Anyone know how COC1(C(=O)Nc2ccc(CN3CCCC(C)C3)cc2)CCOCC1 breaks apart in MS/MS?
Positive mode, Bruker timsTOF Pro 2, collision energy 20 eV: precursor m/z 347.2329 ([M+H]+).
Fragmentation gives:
100.1129,3%(C6H14N+) 106.0658,17%(C7H8N+)
115.0760,6%(C6H11O2+) 248.1291,100%(C14H18NO3+)
347.2338,19%(C20H31N2O3+)
CCS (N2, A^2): 198.1
